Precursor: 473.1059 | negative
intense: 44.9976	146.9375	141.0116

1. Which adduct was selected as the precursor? [M+HCOO]-
2. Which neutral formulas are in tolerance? C21H21ClN4O2S (+0.8 ppm), C18H21F5O4S (-0.9 ppm), C19H22F6S2 (+2.3 ppm), C20H26Cl2N2O2S (-3.5 ppm); 143 CHNOPSFCl formulas within 5 ppm
3. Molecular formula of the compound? C21H21ClN4O2S
4. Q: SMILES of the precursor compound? Cc1cc(OCc2nnc(SCC(=O)N3CCc4ccccc43)n2C)ccc1Cl
5. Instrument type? Orbitrap ID-X
6. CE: NCE 45
